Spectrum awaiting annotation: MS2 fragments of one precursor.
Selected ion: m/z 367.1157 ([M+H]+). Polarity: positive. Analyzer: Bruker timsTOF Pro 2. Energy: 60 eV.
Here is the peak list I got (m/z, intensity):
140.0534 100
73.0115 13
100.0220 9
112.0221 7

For [M+H]+ the neutral molecule weighs 367.1157 - 1.0073 = 366.1084.
Within 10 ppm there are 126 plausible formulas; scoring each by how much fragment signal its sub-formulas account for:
C14H23FN2O4S2 +0.3 ppm, 100%
C12H17F3N6O2S -0.4 ppm, 100%
C17H22N2O3S2 +3.4 ppm, 100%
Equal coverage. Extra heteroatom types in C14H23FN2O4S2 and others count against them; C17H22N2O3S2 stands (+3.4 ppm, RDBE 8).
Diagnostic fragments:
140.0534 C7H10NS+, loss of C10H13NO3S
112.0221 C5H6NS+, loss of C12H17NO3S
100.0220 C4H6NS+, loss of C13H17NO3S
Explained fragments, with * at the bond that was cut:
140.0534 *C(C)(C)c1nc(C)cs1
100.0220 *c1nc(C)cs1
Conclusion: 2,2-dimethyl-N-[2-(4-methyl-1,3-thiazol-2-yl)propan-2-yl]-2,3-dihydro-1-benzofuran-7-sulfonamide, C17H22N2O3S2, Cc1csc(C(C)(C)NS(=O)(=O)c2cccc3c2OC(C)(C)C3)n1.
